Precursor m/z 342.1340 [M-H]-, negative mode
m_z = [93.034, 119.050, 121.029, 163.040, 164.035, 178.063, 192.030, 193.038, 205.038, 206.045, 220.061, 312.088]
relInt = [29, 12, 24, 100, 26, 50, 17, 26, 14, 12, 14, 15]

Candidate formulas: C12H24ClF2N5S (+1.1 ppm), C14H21F4NO4 (+1.8 ppm), C20H22FNOS (+1.9 ppm), C19H21NO5 (-2.0 ppm); 26 CHNOPSFCl formulas within 5 ppm. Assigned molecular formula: C19H21NO5. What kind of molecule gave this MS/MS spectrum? Cinnamic acids and derivatives. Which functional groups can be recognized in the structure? amide, phenol, methoxy, benzene ring. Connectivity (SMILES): COc1cc(C=CC(=O)NCCc2ccc(O)cc2)cc(OC)c1O. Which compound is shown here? N-Trans-Sinapoyltyramine. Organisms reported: Raphanus sativus, Lindera glauca. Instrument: Orbitrap ID-X. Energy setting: NCE 60.
